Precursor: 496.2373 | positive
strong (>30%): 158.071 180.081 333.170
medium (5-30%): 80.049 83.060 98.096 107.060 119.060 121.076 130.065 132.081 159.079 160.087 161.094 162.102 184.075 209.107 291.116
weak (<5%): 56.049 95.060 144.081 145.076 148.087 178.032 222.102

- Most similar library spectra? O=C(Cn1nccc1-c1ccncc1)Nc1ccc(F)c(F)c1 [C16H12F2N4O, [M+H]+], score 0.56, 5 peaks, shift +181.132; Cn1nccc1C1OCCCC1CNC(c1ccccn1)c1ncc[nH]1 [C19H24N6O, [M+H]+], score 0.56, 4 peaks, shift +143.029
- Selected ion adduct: [M+H]+
- Proposed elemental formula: C26H33N5O3S
- Exercise: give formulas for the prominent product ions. 333.170 C20H21N4O+; 209.107 C14H13N2+; 162.102 C9H12N3+; 161.094 C9H11N3+; 160.087 C9H10N3+; 121.076 C7H9N2+; 119.060 C7H7N2+; 98.096 C6H12N+
- Predicted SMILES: n1(CCC(=O)N2CCN(c3ccccn3)CC2)ccc2cc(S(=O)(=O)N3CCC(C)CC3)ccc21
- Exam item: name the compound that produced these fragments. 3-{5-[(4-METHYLPIPERIDIN-1-YL)SULFONYL]-1H-INDOL-1-YL}-1-[4-(PYRIDIN-2-YL)PIPERAZIN-1-YL]PROPAN-1-ONE
- Which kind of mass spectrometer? Orbitrap ID-X
- Which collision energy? NCE 60%
